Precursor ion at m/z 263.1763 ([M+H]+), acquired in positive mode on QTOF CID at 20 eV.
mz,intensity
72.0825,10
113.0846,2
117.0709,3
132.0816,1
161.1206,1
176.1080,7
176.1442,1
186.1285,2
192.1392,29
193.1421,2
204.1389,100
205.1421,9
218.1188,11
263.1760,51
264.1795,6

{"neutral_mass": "262.1681", "precursor_ion": "C15H23N2O2+", "neutral_losses": "C2H7N (dimethylamine or ethylamine) to 218.1188", "formula": "C15H22N2O2", "smiles": "CCN1CCOC(CNC(C)=O)C1c1ccccc1", "name": "N-{[(2S,3S)-4-ethyl-3-phenylmorpholin-2-yl]methyl}acetamide"}
